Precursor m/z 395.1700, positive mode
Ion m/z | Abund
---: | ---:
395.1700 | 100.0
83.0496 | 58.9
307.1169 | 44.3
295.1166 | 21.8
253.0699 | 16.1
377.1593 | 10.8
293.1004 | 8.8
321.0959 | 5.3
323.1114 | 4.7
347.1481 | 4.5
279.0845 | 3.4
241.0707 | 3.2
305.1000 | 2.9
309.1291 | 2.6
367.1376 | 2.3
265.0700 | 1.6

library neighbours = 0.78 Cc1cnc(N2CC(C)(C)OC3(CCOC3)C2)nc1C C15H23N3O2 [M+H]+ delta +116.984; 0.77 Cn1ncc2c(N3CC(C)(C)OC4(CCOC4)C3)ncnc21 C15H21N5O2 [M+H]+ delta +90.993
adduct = [M+H]+
formula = C19H21F3N4O2
precursor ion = C19H22F3N4O2+
neutral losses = H2O (water) to 377.1593
smiles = c1(N2CC(C)(C)OC3(CCOC3)C2)cc(C(F)(F)F)nc(-c2cccnc2)n1
instrument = Bruker timsTOF Pro 2
collision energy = 40 eV
ccs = 193.6
